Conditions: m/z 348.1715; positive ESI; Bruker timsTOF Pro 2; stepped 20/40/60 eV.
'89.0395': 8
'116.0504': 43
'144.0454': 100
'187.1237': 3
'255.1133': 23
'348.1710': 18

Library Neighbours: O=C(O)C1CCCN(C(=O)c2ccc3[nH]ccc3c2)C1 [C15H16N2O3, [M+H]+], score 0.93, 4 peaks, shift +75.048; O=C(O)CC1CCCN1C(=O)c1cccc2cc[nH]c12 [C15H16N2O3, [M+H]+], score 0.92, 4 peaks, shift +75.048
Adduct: [M+H]+
Formula: C21H21N3O2
Fragments: 255.1133 C15H15N2O2+; 144.0454 C9H6NO+; 116.0504 C8H6N+
Rdbe: 13
Smiles: O=C(Nc1ccccc1)C1CCCN(C(=O)c2cc3ccccn3c2)C1
Name: 1-(indolizine-2-carbonyl)-N-phenylpiperidine-3-carboxamide
